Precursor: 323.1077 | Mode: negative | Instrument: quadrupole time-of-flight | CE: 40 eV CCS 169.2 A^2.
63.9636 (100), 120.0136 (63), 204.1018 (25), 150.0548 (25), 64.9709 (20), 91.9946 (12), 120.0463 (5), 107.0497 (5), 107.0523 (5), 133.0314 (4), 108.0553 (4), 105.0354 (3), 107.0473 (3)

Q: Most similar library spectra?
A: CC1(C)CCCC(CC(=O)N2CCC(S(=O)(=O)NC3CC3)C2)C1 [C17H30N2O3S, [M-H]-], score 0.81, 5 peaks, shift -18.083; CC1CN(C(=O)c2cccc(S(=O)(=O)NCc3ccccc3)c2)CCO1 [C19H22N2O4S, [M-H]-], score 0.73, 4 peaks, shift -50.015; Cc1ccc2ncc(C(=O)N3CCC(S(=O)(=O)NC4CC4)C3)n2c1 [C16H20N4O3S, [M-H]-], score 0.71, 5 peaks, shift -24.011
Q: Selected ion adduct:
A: [M-H]-
Q: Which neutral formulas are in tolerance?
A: C15H17F5O2 (+0.3 ppm), C13H14F2N6O2 (+1.1 ppm), C15H20N2O4S (+1.8 ppm), C9H20ClF3N4O3 (-8.1 ppm); 58 CHNOPSFCl formulas within 10 ppm
Q: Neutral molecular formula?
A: C15H20N2O4S
Q: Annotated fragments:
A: 204.1018 C12H14NO2-, 120.0136 C3H6NO2S-, 63.9636 O2S-
Q: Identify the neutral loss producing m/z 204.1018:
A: C3H5NO2S
Q: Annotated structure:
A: O=C(c1cccc(CO)c1)N1CCC(S(=O)(=O)NC2CC2)C1
